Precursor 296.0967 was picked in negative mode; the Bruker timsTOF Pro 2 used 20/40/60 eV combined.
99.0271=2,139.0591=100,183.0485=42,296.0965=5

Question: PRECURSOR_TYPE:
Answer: [M-H]-
Question: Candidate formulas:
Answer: C14H19NO4S (+1.7 ppm), C11H20FNO5S (-2.2 ppm), C10H18F2N3O3P (-4.7 ppm), C15H20FNS2 (+6.2 ppm), C13H22Cl2FNO (-7.6 ppm); 32 CHNOPSFCl formulas within 10 ppm
Question: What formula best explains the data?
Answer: C14H19NO4S
Question: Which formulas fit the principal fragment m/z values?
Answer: 139.0591 C8H11S-
Question: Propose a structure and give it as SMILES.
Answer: O=C(c1cc(CCC)c(C)s1)N1CCOCC1C(=O)O
